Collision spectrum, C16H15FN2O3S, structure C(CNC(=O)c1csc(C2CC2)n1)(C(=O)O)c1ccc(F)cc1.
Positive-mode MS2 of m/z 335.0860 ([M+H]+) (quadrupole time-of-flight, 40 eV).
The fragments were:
# mass	RA	label
181.0437	3
170.0275	5
152.0170	100	C7H6NOS+
124.0221	8
121.0453	31	C8H6F+
101.0392	3
97.0112	4
